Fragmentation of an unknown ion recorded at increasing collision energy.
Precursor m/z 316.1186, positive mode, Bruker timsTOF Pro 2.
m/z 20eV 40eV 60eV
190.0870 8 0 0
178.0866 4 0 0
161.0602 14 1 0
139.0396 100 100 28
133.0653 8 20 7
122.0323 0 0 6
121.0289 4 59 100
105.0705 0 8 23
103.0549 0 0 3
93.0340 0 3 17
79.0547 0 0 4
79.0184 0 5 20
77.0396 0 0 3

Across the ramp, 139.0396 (C7H7O3+) is the base peak at the low end and 121.0289 (C7H5O2+) at the high end.
Question: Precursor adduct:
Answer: [M+H]+
Question: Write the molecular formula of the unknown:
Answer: C17H17NO5
Question: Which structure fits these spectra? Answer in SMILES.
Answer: Cc1oc(CNC(=O)C2COc3ccccc3C2)cc1C(=O)O
